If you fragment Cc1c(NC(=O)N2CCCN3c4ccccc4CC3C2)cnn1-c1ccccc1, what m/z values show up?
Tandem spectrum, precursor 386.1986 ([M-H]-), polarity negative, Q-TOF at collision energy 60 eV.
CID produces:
strong: 116.0509. medium: 102.0344, 130.0662. weak: 142.0653, 143.0608, 157.0759, 171.0544.
CCS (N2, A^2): 204.2
